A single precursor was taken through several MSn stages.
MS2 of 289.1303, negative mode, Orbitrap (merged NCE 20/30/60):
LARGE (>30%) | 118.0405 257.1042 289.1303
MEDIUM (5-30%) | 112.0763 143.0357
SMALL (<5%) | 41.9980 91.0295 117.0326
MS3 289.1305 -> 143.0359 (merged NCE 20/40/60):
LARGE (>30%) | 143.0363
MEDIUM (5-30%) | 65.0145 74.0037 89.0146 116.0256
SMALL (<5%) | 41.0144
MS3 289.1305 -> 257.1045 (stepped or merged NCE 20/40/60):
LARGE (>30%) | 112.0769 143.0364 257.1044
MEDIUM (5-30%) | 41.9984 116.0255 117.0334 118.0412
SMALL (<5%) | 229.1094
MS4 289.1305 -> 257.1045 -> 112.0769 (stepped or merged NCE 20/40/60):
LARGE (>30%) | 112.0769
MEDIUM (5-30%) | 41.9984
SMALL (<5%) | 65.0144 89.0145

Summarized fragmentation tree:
C14H17N4O3- -(C7H14O3)-> C7H3N4-
C14H17N4O3- -(CH4O)-> C13H13N4O2- -(C7H3N3O)-> C6H10NO-
Adduct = [M-H]-
Formula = C14H18N4O3
Smiles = COC(=O)C(C)(C)CCNC(=O)c1ccnc2nc[nH]c12
